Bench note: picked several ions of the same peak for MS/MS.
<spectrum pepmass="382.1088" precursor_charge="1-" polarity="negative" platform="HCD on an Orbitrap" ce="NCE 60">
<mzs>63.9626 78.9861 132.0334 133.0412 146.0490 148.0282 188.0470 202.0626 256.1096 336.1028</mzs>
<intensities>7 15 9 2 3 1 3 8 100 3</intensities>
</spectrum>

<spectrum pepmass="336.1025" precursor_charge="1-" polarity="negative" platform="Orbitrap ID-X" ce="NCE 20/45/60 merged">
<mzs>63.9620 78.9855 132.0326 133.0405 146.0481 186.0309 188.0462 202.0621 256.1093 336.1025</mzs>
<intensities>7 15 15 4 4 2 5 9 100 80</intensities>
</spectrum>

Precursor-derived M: 337.1106 from 382.1088 as [M+HCOO]-; 337.1098 from 336.1025 as [M-H]-.
{"formula": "C15H19N3O4S", "fragments": "from the [M+HCOO]- precursor, 256.1096 C14H14N3O2-; 202.0626 C10H8N3O2-; 132.0334 C7H4N2O-; 78.9861 CH3O2S-; 63.9626 O2S-", "smiles": "CS(=O)(=O)C1CCCN(C(=O)c2ccc3[nH]c(=O)[nH]c3c2)CC1"}
